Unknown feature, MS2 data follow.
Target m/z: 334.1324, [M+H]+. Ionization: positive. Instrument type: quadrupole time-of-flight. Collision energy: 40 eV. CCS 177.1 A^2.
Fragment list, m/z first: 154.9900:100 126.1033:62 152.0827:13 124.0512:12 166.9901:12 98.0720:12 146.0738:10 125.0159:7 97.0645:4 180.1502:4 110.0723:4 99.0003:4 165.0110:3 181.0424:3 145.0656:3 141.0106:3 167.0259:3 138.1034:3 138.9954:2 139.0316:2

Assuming [M+H]+, what neutral mass results? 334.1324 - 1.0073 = 333.1251 Da.
Mass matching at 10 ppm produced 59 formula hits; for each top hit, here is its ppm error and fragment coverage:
C10H20ClN9S +0.1 ppm, 100%
C12H17F2N5O4 +0.8 ppm, 100%
C17H20ClN3O2 +2.2 ppm, 100%
C12H21Cl2N7 +4.7 ppm, 100%
Explained-intensity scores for C17H20ClN3O2 and C12H21Cl2N7 are indistinguishable; the molecular formula is C17H20ClN3O2 (+2.2 ppm, RDBE 9).
Here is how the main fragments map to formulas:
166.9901 C8H4ClO2+, loss of C9H17N3
154.9900 C7H4ClO2+, loss of C10H17N3
152.0827 C7H10N3O+, loss of C10H11ClO
126.1033 C6H12N3+, loss of C11H9ClO2
125.0159 C7H6Cl+, loss of C10H15N3O2; chlorobenzyl
124.0512 C5H6N3O+, loss of C12H15ClO
98.0720 C4H8N3+, loss of C13H13ClO2
Result: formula C17H20ClN3O2, SMILES c1(NC(=O)c2c(Cl)cccc2OCC2CC2)c(C)cnn1CC
